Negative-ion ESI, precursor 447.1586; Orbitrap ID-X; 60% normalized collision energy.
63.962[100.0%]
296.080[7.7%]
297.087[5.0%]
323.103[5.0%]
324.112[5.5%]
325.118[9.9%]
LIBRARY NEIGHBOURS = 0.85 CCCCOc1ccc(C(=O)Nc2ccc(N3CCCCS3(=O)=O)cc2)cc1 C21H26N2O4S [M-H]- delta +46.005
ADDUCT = [M-H]-
FORMULA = C22H28N2O6S
FRAGMENTS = 325.118 C18H17N2O4-, 324.112 C18H16N2O4-, 63.962 O2S-
GROUPS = amide; aniline nitrogen; sulfonamide; benzene ring
SMILES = CCOc1cc(C(=O)Nc2ccc(N3CCCS3(=O)=O)cc2)cc(OCC)c1OCC
